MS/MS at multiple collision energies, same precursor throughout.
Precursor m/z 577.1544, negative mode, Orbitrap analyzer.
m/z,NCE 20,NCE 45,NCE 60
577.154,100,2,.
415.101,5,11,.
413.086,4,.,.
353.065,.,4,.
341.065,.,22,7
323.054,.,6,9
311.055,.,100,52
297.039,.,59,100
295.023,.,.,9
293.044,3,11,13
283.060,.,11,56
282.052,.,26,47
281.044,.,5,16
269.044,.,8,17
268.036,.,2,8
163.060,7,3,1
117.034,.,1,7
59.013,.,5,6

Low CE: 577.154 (C27H29O14-) most intense. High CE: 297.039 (C16H9O6-) most intense.
1. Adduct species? [M-H]-
2. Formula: C27H30O14
3. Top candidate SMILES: CC1OC(Oc2cc(O)c3c(=O)cc(-c4ccc(O)cc4)oc3c2C2OC(CO)C(O)C(O)C2O)C(O)C(O)C1O
